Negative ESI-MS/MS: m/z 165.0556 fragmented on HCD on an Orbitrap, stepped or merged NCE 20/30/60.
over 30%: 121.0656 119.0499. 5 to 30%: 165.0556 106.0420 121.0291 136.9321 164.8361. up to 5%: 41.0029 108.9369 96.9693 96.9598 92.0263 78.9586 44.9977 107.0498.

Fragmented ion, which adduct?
[M-H]-
Calc. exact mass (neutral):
166.0630
Assigned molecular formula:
C9H10O3
Name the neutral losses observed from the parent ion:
CO2 (carbon dioxide) to 121.0656; CH2O2 (formic acid (or H2O + CO)) to 119.0499
Ontology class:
Phenylpropanoids and polyketides > Phenylpropanoic acids
Structure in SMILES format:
c1(CCC(=O)O)cccc(O)c1
Give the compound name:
3-(3-hydroxyphenyl)propanoic acid
